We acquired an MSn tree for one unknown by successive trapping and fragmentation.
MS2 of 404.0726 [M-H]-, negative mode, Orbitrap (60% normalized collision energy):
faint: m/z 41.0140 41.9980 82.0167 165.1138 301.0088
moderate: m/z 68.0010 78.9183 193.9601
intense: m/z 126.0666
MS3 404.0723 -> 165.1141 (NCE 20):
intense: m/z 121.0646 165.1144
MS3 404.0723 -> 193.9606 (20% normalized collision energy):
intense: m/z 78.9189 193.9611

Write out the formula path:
C17H19BrN5O2- -(C9H6BrNO2)-> C8H13N4-
C17H19BrN5O2- -(C9H14N4O2)-> C8H5BrN-
- Based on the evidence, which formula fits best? C17H20BrN5O2
- Annotation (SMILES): CN(C)Cc1nc(C(C)(C)NC(=O)c2cc3ccc(Br)cc3[nH]2)no1
